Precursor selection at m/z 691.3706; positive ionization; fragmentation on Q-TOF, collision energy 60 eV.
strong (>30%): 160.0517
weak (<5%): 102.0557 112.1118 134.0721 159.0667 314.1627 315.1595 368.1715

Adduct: [2M+H]+
Formula: C17H23N5O3
Smiles: COC(=O)N1CCC(C(C)NC(=O)c2cnn3ccc(C)nc23)CC1
